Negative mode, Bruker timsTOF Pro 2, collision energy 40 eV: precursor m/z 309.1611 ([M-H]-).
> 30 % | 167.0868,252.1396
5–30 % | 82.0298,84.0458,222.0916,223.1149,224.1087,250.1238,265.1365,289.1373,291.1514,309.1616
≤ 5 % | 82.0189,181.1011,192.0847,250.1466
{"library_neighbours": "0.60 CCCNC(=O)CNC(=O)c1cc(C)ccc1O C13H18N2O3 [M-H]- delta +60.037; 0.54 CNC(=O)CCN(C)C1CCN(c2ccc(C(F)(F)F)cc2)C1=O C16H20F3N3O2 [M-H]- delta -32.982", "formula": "C19H22N2O2", "smiles": "Cc1cccc(-c2cccc(CNC(=O)C3CC(O)CN3)c2)c1", "name": "(2R,4R)-4-hydroxy-N-({3'-methyl-[1,1'-biphenyl]-3-yl}methyl)pyrrolidine-2-carboxamide"}
